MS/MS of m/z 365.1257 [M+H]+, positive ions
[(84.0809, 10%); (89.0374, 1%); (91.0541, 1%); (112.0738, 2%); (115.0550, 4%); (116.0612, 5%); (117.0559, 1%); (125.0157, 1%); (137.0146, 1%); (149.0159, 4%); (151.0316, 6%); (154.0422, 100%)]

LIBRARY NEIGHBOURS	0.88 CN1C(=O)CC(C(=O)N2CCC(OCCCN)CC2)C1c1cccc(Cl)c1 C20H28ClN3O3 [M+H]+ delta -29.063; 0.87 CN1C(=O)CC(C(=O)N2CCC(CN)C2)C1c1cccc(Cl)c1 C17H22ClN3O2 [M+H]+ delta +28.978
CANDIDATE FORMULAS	C12H22ClN6O3P (+1.3 ppm), C18H21ClN2O4 (-1.5 ppm), C16H20N4O4S (-5.8 ppm), C11H23F3N4O2S2 (-8.3 ppm), C11H24O13 (-9.0 ppm); 115 CHNOPSFCl formulas within 10 ppm
FORMULA	C18H21ClN2O4
GROUPS	carboxylic acid, amide, lactam, benzene ring, piperidine, aryl chloride
SMILES	CN1C(=O)CC(C(=O)N2CCCC(C(=O)O)C2)C1c1cccc(Cl)c1
INSTRUMENT	Bruker timsTOF Pro 2
COLLISION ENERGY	60 eV
CCS	184.5
